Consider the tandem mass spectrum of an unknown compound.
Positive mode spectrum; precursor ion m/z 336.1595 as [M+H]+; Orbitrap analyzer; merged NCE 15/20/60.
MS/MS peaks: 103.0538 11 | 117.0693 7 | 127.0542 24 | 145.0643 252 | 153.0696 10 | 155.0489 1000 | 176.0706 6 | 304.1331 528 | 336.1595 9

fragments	304.1331 C20H18NO2+; 155.0489 C11H7O+; 145.0643 C10H9O+
formula	C21H21NO3
smiles	COc1cccc(C(CNC(=O)c2cccc3ccccc23)OC)c1
